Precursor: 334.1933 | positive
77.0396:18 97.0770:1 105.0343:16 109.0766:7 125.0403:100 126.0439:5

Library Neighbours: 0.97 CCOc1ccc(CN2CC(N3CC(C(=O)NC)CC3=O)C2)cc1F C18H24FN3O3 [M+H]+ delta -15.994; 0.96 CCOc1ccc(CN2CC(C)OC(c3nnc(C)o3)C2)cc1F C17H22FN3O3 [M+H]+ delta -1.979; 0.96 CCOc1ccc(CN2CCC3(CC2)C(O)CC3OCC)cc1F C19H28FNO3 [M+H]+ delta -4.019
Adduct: [M+H]+
Formula: C18H24FN3O2
Fragments: 125.0403 C7H6FO+
Smiles: CCOc1ccc(CNC2CCOC2c2cnn(C)c2C)cc1F
Name: (2R,3S)-2-(1,5-dimethyl-1H-pyrazol-4-yl)-N-[(4-ethoxy-3-fluorophenyl)methyl]oxolan-3-amine
Instrument: Bruker timsTOF Pro 2
Collision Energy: 60 eV
Ccs: 186.2
